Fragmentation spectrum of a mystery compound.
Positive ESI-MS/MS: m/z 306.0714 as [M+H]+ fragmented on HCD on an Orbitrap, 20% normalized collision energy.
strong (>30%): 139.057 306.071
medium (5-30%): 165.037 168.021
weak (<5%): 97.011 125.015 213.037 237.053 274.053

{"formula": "C16H16ClNOS", "groups": "amide; benzene ring; thiophene; aryl chloride", "smiles": "Cc1ccc(Cl)cc1NC(=O)c1csc2c1CCCC2"}
